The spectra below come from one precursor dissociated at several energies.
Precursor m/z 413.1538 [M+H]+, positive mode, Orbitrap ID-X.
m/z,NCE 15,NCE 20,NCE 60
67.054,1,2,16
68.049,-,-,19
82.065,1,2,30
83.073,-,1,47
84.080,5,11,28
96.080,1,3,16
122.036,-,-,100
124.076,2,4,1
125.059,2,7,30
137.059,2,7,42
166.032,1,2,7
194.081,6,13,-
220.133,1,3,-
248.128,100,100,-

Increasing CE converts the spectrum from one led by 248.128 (C14H18NO3+) to one led by 122.036 (C7H6O2+).
Which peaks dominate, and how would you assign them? 248.128 C14H18NO3+; 194.081 C10H12NO3+; 137.059 C8H9O2+; 125.059 C7H9O2+; 122.036 C7H6O2+; 96.080 C6H10N+; 84.080 C5H10N+; 83.073 C5H9N+
Proposed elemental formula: C22H24N2O4S
Molecular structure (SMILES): COc1ccccc1OCC(=O)N1CCC(Oc2nc3c(C)cccc3s2)CC1
